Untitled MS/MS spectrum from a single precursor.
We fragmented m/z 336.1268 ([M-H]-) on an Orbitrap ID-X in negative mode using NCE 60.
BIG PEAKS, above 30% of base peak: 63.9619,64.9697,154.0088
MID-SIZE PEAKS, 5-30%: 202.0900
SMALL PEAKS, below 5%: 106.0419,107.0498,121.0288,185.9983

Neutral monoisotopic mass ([M-H]-): 336.1268 + 1.0073 = 337.1341 Da
Tolerance 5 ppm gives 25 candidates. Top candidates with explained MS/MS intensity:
C12H24ClN5O2S +0.5 ppm, 99%
C11H24N5O3PS +1.0 ppm, 99%
C17H23NO4S -2.1 ppm, 100%
C10H20FN7O3S +2.5 ppm, 99%
C10H23N7O2S2 -4.1 ppm, 99%
Best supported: C17H23NO4S, mass error -2.1 ppm, RDBE 7.
The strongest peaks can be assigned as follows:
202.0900 C9H16NO2S-, loss of C8H6O2
154.0088 C7H6O2S-, loss of C10H16NO2
64.9697 HO2S-, loss of C17H21NO2
63.9619 O2S-, loss of C17H22NO2
Putative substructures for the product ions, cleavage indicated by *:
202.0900 *S(=O)(=O)N1CCC(C2CCCC2)C1
154.0088 *Cc1cccc(S(*)(=O)=O)c1
So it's O=C(O)Cc1cccc(S(=O)(=O)N2CCC(C3CCCC3)C2)c1, which fits C17H23NO4S.
